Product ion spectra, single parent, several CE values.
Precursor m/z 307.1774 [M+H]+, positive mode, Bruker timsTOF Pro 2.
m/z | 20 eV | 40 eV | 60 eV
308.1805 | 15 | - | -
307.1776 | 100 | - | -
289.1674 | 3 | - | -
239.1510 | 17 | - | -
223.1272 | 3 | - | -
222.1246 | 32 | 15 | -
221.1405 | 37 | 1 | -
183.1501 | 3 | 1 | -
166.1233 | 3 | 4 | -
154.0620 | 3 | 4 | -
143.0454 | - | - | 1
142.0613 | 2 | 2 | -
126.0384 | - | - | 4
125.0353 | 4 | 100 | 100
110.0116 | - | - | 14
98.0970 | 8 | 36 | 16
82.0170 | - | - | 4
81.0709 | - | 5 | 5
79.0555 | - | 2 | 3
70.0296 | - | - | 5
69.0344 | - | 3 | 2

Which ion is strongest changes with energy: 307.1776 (C15H23N4O3+) at the low end, 125.0353 (C5H5N2O2+) at the high end.
Which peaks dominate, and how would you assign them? 239.1510 C11H19N4O2+; 222.1246 C11H16N3O2+; 221.1405 C11H17N4O+; 125.0353 C5H5N2O2+; 110.0116 C4H2N2O2+; 98.0970 C6H12N+. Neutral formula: C15H22N4O3. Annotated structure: COc1cc(C(=O)N2CCCCC(NC(=O)C3CC3)C2)n[nH]1.
